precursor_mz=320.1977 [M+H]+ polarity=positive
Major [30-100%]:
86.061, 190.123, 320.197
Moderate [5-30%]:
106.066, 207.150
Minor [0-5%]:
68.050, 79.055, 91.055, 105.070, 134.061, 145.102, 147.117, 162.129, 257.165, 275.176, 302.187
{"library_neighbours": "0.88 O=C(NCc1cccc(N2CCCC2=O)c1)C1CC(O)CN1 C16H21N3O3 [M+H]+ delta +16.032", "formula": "C17H25N3O3", "precursor_ion": "C17H26N3O3+", "fragments": "207.150 C12H19N2O+; 190.123 C12H16NO+; 106.066 C7H8N+; 86.061 C4H8NO+; 68.050 C4H6N+", "groups": "amide, alcohol, secondary amine, benzene ring, pyrrolidine", "smiles": "CCC(C)C(=O)Nc1cccc(CNC(=O)C2CC(O)CN2)c1", "instrument": "Bruker timsTOF Pro 2", "collision_energy": "20/40/60 eV combined", "ccs": "176.7"}
